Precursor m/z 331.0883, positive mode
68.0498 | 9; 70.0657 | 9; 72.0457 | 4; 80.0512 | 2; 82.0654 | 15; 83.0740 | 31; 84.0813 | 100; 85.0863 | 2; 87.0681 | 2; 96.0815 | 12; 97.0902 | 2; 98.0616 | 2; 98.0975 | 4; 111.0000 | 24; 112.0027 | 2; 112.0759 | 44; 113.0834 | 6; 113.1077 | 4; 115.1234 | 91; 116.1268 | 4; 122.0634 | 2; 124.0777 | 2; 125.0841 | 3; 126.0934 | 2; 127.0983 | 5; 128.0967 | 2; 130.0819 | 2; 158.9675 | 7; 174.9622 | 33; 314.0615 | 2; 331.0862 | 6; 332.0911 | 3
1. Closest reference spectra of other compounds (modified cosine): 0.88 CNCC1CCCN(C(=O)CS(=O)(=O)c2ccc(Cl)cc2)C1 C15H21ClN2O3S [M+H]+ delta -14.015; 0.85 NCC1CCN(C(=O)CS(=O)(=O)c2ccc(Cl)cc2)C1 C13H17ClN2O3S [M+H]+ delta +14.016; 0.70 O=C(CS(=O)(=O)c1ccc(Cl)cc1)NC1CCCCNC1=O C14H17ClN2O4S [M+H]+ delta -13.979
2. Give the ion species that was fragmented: [M+H]+
3. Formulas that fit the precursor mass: C14H19ClN2O3S (+1.6 ppm), C8H14F3N6O3P (-2.1 ppm), C13H16FN2O5P (+8.9 ppm); 84 CHNOPSFCl formulas within 10 ppm
4. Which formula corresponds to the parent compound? C14H19ClN2O3S
5. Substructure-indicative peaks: 70.0657 = pyrrolinium (proline/pyrrolidine immonium)
6. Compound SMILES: CNCC1CCN(C(=O)CS(=O)(=O)c2ccc(Cl)cc2)C1
7. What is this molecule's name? 2-(4-chlorobenzenesulfonyl)-1-{3-[(methylamino)methyl]pyrrolidin-1-yl}ethan-1-one
8. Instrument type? Bruker timsTOF Pro 2
9. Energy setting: 40 eV
10. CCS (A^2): 171.8
